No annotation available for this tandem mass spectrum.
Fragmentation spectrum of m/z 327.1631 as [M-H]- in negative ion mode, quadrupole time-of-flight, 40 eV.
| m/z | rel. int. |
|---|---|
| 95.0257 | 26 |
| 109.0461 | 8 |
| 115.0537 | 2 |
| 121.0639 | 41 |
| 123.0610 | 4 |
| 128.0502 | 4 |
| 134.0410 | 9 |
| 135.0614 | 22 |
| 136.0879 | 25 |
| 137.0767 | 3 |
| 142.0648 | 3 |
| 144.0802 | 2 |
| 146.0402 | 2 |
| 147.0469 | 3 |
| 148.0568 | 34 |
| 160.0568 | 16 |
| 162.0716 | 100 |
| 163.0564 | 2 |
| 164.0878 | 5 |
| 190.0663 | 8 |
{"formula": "C18H21FN4O", "smiles": "Cc1cc(F)cc2c1CN(C(=O)Nc1cn(C)nc1C1CC1)CC2"}
